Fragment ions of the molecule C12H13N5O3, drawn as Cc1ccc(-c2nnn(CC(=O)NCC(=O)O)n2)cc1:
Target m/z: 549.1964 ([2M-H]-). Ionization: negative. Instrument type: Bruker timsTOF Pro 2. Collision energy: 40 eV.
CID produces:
strong (>30%): 274.0950 159.0683
medium (5-30%): 149.0727 132.0829 202.0996 199.0634 131.0608 85.0417 161.0718 100.0034 134.0610
CCS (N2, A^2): 229.9
